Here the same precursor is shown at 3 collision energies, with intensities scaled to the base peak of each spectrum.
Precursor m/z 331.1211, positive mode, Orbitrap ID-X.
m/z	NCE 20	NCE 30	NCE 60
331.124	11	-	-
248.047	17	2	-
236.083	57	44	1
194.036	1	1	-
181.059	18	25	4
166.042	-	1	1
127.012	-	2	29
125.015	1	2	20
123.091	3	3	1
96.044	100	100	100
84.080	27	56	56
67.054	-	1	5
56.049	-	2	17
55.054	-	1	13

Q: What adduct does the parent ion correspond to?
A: [M+H]+
Q: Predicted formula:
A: C18H19ClN2O2
Q: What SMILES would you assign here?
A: O=C(Cc1ccc(Cl)cc1)N1CCC(Oc2ccncc2)CC1
